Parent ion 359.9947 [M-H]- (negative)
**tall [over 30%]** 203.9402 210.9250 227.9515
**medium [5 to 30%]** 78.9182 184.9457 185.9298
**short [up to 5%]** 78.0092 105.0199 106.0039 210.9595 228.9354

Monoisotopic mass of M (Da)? 361.0022
Which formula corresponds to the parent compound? C10H12BrN5O5
Which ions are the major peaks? 78.9182 Br-
Which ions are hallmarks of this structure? 78.9182 = bromide
Structure, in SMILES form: Nc1nc(=O)c2nc(Br)n(C3OC(CO)C(O)C3O)c2[nH]1
Library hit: 8-Bromoguanosine
MS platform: Orbitrap ID-X
Energy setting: NCE 60
